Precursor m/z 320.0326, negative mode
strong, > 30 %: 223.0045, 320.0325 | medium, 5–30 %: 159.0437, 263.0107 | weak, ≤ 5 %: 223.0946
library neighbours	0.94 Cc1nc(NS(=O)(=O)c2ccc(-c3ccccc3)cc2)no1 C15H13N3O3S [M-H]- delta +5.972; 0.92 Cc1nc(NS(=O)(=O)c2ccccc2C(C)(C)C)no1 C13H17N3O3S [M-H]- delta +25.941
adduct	[M-H]-
formula	C11H10F3N3O3S
smiles	Cc1nc(NS(=O)(=O)c2ccc(C)c(C(F)(F)F)c2)no1
instrument	Bruker timsTOF Pro 2
collision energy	20 eV
ccs	165.5
